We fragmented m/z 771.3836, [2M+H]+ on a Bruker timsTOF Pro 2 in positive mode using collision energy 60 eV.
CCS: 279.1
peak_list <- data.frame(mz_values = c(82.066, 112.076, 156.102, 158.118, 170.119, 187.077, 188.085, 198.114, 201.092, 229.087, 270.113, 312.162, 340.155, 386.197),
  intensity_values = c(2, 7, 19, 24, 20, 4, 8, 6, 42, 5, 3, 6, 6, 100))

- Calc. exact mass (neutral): 385.1889
- Elemental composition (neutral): C22H27NO5
- Precursor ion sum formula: C44H55N2O10+
- Major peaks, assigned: 386.197 C22H28NO5+; 201.092 C13H13O2+; 158.118 C8H16NO2+
- Propose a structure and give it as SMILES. CCOC(=O)C1CCN(C(=O)COc2ccc3oc4c(c3c2)CCCC4)CC1
